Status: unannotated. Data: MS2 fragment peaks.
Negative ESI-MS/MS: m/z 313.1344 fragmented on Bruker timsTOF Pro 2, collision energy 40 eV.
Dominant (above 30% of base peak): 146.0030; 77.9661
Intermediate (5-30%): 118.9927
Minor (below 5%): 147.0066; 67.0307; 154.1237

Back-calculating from [M-H]-, 313.1344 + 1.0073 yields a neutral mass of 314.1417 Da.
With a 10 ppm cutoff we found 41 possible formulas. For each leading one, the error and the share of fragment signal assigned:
C13H22N4O3S +1.3 ppm, 100%
C10H23FN4O4S -2.3 ppm, 97%
C11H24FN2O5P +3.2 ppm, 100%
C9H21F2N6O2P -4.7 ppm, 100%
Equal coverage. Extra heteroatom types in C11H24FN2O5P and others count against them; C13H22N4O3S stands (+1.3 ppm, RDBE 5).
Peak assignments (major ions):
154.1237 C9H16NO-, loss of C4H5N3O2S
146.0030 C3H4N3O2S-, loss of C10H17NO
77.9661 NO2S-, loss of C13H21N3O
67.0307 C3H3N2-, loss of C10H18N2O3S
Verdict: CC1CCCC(NC(=O)CCn2cc(S(N)(=O)=O)cn2)C1 (formula C13H22N4O3S).
